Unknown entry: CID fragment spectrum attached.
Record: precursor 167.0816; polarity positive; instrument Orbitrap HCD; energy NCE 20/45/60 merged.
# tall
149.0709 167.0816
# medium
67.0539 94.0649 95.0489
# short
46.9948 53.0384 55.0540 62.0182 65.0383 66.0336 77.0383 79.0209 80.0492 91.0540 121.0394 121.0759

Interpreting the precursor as [M+H]+ gives M = 167.0816 - 1.0073, i.e. 166.0743 Da.
Which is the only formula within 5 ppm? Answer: C8H10N2O2 (+0.6 ppm, RDBE 5).
Can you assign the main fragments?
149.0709 C8H9N2O+, loss of water (H2O)
121.0394 C6H5N2O+, loss of C2H6O
53.0384 C4H5+, loss of C4H6N2O2
So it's O=C(O)c1n[nH]c2c1CCCC2, which fits C8H10N2O2.
